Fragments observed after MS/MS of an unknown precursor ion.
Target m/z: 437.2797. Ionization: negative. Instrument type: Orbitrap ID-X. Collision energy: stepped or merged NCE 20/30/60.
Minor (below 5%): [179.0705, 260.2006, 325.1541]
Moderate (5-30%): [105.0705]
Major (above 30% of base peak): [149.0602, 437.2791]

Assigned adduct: [M-H]-. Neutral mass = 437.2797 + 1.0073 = 438.2870 Da.
Candidates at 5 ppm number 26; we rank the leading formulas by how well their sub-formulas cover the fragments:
C27H38N2O3 -2.9 ppm, 100%
C21H39N6O2P -0.5 ppm, 99%
C20H35FN8O2 +0.6 ppm, 98%
C22H39ClN6O -0.9 ppm, 21%
C23H34N8O +3.2 ppm, 21%
Coverage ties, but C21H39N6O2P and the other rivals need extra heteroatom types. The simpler C27H38N2O3 is right (-2.9 ppm; RDBE 10).
Taking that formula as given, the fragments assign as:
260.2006 C17H26NO-, loss of C10H11NO2
149.0602 C9H9O2-, loss of C18H28N2O
105.0705 C8H9-, loss of C19H28N2O3
Structural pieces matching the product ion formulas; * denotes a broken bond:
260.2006 *N(C(=O)c1cc(C)cc(C)c1)C(CCC)C(C)(C)C
105.0705 *c1cc(C)cc(C)c1
Verdict: Veledimex, formula C27H38N2O3, SMILES CCCC(N(NC(=O)c1cccc(OC)c1CC)C(=O)c1cc(C)cc(C)c1)C(C)(C)C.
Is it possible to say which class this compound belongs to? Benzoic acids and derivatives
